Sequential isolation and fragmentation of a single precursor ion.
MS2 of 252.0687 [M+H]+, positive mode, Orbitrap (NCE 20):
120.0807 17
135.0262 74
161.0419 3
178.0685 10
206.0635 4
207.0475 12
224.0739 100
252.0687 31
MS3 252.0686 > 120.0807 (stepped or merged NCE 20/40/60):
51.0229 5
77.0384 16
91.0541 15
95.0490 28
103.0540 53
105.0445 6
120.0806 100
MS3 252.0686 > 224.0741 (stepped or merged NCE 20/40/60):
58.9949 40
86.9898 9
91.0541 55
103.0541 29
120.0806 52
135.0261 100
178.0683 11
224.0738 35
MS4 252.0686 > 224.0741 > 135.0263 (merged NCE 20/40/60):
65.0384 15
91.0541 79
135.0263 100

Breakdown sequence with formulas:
C12H14NO3S+ -(C4H4O3S)-> C8H10N+
C12H14NO3S+ -(CO)-> C11H14NO2S+ -(C3H7NO2)-> C8H7S+
1. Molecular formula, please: C12H13NO3S
2. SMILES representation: O=C(O)C1CSC(Cc2ccccc2)C(=O)N1
